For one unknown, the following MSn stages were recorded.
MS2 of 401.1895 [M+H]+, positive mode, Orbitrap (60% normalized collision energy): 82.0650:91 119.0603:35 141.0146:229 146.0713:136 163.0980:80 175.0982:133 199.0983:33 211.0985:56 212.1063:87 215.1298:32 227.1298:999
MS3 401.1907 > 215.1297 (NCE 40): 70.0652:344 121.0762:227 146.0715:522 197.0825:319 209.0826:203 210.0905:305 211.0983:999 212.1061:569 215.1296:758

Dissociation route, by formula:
C20H23F2N6O+ -(C8H8F2N2O)-> C12H15N4+
Deduce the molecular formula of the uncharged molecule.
C20H22F2N6O
In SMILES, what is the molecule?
CCc1c[nH]c2ncnc(N3CCC(N)(CNC(=O)c4ccc(F)cc4F)C3)c12
